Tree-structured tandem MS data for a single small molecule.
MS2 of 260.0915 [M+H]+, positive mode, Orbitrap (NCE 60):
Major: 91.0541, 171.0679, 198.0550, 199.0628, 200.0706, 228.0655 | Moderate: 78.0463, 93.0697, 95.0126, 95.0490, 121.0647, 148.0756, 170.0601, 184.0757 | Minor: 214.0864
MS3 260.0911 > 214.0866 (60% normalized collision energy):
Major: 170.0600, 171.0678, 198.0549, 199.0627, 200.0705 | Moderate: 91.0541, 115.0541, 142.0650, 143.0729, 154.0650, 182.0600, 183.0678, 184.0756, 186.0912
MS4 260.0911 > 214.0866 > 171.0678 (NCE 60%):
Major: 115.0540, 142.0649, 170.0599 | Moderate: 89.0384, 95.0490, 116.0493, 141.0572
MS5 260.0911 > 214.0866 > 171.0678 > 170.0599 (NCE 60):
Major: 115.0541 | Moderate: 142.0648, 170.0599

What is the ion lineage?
C14H14NO4+ -(CH2O2)-> C13H12NO2+ -(C2H3O)-> C11H9NO+ -(H)-> C11H8NO+
Q: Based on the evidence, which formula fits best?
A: C14H13NO4
Q: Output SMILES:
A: COc1ccc(C)cc1-n1cc(C(=O)O)ccc1=O
